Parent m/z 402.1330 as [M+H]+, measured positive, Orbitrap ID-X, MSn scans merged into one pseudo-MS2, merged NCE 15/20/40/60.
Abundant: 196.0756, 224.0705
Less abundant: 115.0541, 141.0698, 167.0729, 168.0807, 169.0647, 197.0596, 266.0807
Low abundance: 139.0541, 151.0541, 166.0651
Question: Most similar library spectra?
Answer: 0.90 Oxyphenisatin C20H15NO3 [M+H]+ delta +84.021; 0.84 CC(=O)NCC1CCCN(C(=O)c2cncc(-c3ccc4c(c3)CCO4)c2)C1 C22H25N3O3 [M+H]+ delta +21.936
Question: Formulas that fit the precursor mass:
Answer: C12H25ClF4N3O3P (-0.2 ppm), C15H25ClFNO8 (+1.1 ppm), C10H21F5N5O4P (+1.5 ppm), C24H19NO5 (-1.5 ppm); 72 CHNOPSFCl formulas within 5 ppm
Question: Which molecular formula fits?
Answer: C24H19NO5
Question: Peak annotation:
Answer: 266.0807 C16H12NO3+; 224.0705 C14H10NO2+; 196.0756 C13H10NO+
Question: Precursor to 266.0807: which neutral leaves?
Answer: C8H8O2
Question: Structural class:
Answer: Phenol esters
Question: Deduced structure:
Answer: CC(=O)Oc1ccc(C2(c3ccc(OC(C)=O)cc3)C(=O)Nc3ccccc32)cc1
Question: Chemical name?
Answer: Oxyphenisatin acetate
